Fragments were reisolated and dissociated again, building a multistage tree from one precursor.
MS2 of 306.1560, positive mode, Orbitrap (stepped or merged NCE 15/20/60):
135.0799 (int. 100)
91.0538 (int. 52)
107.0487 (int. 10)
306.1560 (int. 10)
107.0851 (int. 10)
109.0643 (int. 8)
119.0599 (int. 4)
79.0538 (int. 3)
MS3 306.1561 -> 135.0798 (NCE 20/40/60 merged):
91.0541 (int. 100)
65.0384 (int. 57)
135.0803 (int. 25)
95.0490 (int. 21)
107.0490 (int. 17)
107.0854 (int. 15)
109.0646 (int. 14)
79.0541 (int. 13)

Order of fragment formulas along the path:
C14H20N5O3+ -(C5H9N5O2)-> C9H11O+
Q: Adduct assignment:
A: [M+H]+
Q: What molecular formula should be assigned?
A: C14H19N5O3
Q: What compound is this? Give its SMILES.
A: CCOc1ccccc1CNCCNC(=O)c1nonc1N
Q: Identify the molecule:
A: 4-amino-N-{2-[(2-ethoxybenzyl)amino]ethyl}-1,2,5-oxadiazole-3-carboxamide
